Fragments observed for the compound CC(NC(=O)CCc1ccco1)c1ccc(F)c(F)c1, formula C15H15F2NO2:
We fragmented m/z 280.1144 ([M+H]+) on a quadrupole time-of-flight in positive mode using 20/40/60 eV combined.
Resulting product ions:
mz,intensity
75.023,72
81.034,472
91.054,76
95.030,39
95.049,72
101.039,354
115.036,72
121.045,143
123.044,173
139.036,32
140.071,166
141.052,999
280.114,27
CCS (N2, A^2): 163.3
